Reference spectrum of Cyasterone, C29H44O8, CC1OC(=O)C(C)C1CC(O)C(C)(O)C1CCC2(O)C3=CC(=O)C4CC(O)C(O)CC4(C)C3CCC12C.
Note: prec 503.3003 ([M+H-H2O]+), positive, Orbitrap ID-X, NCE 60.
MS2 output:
81.069 26
83.049 27
93.070 48
109.064 48
111.080 62
131.085 31
139.075 39
145.101 55
173.096 38
197.132 27
225.127 48
237.163 35
265.158 42
283.169 91
301.180 100
